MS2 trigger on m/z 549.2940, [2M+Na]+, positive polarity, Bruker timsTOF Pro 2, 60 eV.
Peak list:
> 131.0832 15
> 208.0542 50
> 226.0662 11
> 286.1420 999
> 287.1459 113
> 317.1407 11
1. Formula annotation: C15H21NO3
2. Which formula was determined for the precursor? C30H42N2NaO6+
3. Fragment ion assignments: 286.1420 C15H21NNaO3+
4. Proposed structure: Cc1ccc(C(=O)NCC(O)C2CCCC2)cc1O
